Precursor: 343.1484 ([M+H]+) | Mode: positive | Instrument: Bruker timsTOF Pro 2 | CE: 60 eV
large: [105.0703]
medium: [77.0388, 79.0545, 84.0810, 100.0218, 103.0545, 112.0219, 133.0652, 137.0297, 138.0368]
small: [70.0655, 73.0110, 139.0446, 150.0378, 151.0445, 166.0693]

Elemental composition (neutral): C19H22N2O2S
Please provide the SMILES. Cc1csc(C2CCCCN2C(=O)C2Oc3ccccc3C2C)n1
